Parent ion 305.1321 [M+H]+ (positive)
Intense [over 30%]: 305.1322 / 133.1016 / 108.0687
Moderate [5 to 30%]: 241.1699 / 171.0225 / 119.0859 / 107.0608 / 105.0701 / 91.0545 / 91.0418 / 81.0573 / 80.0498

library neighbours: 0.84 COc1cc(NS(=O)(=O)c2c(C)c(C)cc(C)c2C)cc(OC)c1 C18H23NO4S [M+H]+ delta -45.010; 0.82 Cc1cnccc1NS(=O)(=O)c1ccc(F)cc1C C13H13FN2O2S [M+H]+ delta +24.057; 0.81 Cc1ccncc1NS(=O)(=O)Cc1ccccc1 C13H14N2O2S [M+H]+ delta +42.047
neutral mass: 304.1245
candidate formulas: C16H20N2O2S (+0.9 ppm), C11H21ClN6S (+3.7 ppm), C8H16F4N6O2 (-7.4 ppm); 42 CHNOPSFCl formulas within 10 ppm
formula: C16H20N2O2S
smiles: Cc1cccnc1NS(=O)(=O)c1c(C)c(C)cc(C)c1C
name: 2,3,5,6-tetramethyl-N-(3-methylpyridin-2-yl)benzene-1-sulfonamide
instrument: Bruker timsTOF Pro 2
collision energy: stepped 20/40/60 eV
ccs: 169.3
